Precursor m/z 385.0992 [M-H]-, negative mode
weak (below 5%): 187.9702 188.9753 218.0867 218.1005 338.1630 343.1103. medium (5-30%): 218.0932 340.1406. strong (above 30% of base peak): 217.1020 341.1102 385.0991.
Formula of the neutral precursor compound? C17H23ClN2O4S. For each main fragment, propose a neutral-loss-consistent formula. 341.1102 C16H22ClN2O2S-. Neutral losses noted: CO2 (carbon dioxide) to 341.1102. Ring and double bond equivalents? 7. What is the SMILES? Cc1c(C(=O)O)cc(Cl)cc1S(=O)(=O)N1CCC2(CCCN(C)C2)C1. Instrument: Bruker timsTOF Pro 2. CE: 20 eV. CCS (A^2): 259.2.
